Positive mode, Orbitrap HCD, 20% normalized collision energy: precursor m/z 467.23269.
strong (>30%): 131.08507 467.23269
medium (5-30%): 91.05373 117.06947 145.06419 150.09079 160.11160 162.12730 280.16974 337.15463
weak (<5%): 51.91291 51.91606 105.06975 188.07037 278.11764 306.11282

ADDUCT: [M+H]+
FORMULA: C30H30N2O3
SMILES: CN(C(=O)C1C2C3C=CC(C4C(=O)N(Cc5ccccc5)C(=O)C34)C12)C1CC(c2ccccc2)C1
